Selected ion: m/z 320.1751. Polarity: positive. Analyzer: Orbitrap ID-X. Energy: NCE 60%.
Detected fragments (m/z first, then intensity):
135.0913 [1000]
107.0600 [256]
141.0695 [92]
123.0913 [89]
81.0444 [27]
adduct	[M+H]+
formula	C20H21N3O
smiles	c1(CNC(=O)Cc2cccc3ccccc23)cnn2c1CCCC2
